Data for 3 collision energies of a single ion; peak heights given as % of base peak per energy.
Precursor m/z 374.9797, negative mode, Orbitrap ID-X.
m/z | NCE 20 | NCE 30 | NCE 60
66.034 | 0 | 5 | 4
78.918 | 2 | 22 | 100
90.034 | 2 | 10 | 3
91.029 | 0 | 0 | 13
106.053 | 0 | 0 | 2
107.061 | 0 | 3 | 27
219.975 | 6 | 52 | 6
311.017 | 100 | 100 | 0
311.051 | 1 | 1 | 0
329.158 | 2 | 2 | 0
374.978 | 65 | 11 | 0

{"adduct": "[M-H]-", "fragments": "90.034 C6H4N-", "formula": "C16H13BrN2O2S", "smiles": "Cc1cccc(NS(=O)(=O)c2ccc(Br)c3ccccc23)n1"}
